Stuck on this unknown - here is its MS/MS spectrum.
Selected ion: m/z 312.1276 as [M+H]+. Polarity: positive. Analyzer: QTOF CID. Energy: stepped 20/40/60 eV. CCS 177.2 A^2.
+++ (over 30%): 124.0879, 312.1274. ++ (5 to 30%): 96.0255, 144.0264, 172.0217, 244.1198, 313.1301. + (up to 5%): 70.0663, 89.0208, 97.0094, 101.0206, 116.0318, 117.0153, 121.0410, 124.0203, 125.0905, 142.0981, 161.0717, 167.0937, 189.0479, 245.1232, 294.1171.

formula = C13H15F2N5O2
smiles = CC(C)c1nnc(CNC(=O)c2ccnc(OC(F)F)c2)[nH]1
